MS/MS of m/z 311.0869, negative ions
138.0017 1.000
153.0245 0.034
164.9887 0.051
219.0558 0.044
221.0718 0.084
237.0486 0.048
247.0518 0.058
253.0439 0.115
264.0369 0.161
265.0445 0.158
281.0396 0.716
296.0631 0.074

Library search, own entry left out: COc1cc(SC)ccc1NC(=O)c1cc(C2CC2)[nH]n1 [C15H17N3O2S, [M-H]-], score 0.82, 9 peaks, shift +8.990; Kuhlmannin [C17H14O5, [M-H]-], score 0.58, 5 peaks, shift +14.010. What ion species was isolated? [M-H]-. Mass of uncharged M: 312.0932. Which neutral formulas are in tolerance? C16H21ClO2S (-2.9 ppm), C17H16N2O2S (+3.0 ppm), C9H21ClN6S2 (-5.1 ppm), C19H17ClO2 (+7.9 ppm); 57 CHNOPSFCl formulas within 10 ppm. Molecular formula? C17H16N2O2S. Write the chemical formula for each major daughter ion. 296.0631 C16H12N2O2S-, 281.0396 C15H9N2O2S-, 265.0445 C15H9N2OS-, 264.0369 C15H8N2OS-, 253.0439 C14H9N2OS-, 247.0518 C15H7N2O2-, 237.0486 C14H9N2S-, 221.0718 C14H9N2O-. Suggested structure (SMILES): COc1cc(SC)ccc1NC(=O)c1cccc2cc[nH]c12. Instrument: Bruker timsTOF Pro 2. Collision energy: 40 eV. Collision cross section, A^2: 173.2.
